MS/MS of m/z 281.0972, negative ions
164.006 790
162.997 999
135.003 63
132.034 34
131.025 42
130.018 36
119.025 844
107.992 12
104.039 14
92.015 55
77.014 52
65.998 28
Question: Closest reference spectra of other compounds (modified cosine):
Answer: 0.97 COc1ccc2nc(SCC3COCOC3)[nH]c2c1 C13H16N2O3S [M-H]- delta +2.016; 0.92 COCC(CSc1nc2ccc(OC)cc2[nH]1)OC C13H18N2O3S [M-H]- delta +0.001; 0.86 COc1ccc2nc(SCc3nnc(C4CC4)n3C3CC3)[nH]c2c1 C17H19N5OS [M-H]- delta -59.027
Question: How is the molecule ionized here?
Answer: [M-H]-
Question: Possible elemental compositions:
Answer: C10H19FN2O4S (-1.7 ppm), C13H18N2O3S (+2.4 ppm), C14H11FN6 (+5.5 ppm), C14H19O4P (+8.4 ppm); 30 CHNOPSFCl formulas within 10 ppm
Question: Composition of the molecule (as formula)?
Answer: C13H18N2O3S
Question: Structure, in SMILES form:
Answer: COc1ccc2nc(SCCC(OC)OC)[nH]c2c1
Question: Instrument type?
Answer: Bruker timsTOF Pro 2
Question: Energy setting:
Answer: 60 eV
Question: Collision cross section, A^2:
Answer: 166.4
